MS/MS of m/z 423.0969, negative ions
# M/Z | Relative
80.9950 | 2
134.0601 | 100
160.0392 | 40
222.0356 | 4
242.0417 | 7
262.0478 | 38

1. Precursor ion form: [M-H]-
2. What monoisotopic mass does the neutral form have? 424.1046
3. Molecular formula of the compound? C20H16F4N2O4
4. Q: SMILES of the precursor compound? FC(F)(C(=O)Nc1ccc(C(C)=O)cc1)C(F)(F)C(=O)Nc1ccc(C(C)=O)cc1
5. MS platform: Orbitrap ID-X
6. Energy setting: NCE 30%
